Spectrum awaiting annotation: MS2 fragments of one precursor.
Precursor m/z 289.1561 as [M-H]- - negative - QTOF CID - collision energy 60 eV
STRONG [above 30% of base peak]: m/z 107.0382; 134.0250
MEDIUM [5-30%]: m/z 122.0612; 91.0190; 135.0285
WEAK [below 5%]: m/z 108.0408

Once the [M-H]- adduct is accounted for, M = 289.1561 + 1.0073 = 290.1634 Da.
The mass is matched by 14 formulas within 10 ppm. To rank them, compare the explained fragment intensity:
C9H22N8OS -1.2 ppm, 98%
C16H22N2O3 +1.2 ppm, 95%
C11H23ClN6O +4.1 ppm, 91%
C14H21F3N2O +9.6 ppm, 67%
Parsimony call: C16H22N2O3 (+1.2 ppm, RDBE 7) beats C9H22N8OS, which covers the fragments equally but needs more heteroatom kinds.
Which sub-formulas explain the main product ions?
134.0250 C7H4NO2-, loss of C9H17NO
122.0612 C7H8NO-, loss of C9H13NO2
107.0382 C6H5NO-, loss of C10H16NO2
91.0190 C6H3O-, loss of C10H18N2O2
Annotation: CCN(CC(=O)Nc1cccc(OC)c1)C(=O)C1CCC1, C16H22N2O3
